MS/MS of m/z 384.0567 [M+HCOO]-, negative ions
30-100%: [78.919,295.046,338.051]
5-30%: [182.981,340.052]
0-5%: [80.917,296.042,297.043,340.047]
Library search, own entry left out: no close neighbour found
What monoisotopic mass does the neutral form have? 339.0582
What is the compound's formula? C14H18BrN3O2
Major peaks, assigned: 338.051 C14H17BrN3O2-, 295.046 C13H16BrN2O-, 78.919 Br-
From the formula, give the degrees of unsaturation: 7
Translate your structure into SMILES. CC(C(=O)NC1CCN(C(N)=O)C1)c1ccc(Br)cc1
Which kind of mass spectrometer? Bruker timsTOF Pro 2
Which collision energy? 20/40/60 eV combined
Collision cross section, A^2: 182.7
